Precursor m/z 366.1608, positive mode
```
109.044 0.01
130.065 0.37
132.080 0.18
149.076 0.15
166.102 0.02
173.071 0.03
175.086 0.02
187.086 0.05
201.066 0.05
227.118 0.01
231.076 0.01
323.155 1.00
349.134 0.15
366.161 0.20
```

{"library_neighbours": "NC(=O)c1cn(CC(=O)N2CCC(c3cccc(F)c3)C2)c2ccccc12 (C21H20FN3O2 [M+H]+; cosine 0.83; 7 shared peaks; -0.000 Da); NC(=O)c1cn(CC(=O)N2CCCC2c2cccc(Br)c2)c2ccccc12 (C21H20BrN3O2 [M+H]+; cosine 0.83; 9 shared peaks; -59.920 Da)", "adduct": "[M+H]+", "candidate_formulas": "C21H20FN3O2 (-1.2 ppm), C12H22F2N7O2P (-1.5 ppm), C14H25F5NO2P (-2.1 ppm), C22H24NO2P (-2.6 ppm); 33 CHNOPSFCl formulas within 5 ppm", "formula": "C21H20FN3O2", "neutral_losses": "H3N (ammonia) to 349.134; CHNO (isocyanic acid) to 323.155", "diagnostic_ions": "130.065 = indolylmethyl (quinolinium)", "smiles": "NC(=O)c1cn(CC(=O)N2CCCC2c2ccc(F)cc2)c2ccccc12", "instrument": "Orbitrap ID-X", "collision_energy": "NCE 20"}
